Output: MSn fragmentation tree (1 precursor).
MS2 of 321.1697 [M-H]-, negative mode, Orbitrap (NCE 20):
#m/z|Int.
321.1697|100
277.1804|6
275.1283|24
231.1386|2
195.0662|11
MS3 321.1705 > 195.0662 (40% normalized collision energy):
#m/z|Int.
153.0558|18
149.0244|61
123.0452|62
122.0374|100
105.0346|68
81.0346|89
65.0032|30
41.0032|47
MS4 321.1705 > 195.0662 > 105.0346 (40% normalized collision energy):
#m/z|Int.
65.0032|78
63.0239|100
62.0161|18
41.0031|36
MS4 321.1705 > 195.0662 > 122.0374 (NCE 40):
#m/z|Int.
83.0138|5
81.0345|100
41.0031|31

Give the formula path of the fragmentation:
C18H25O5- -(C8H14O)-> C10H11O4- -(C3H6O3)-> C7H5O-
C18H25O5- -(C8H14O)-> C10H11O4- -(C3H5O2)-> C7H6O2-
- What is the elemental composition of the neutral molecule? C18H26O5
- Proposed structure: CCCCCCCC(=O)c1c(O)cc(O)cc1CC(=O)OCC
- What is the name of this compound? Cytosporone b
- Predominant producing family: Diaporthaceae
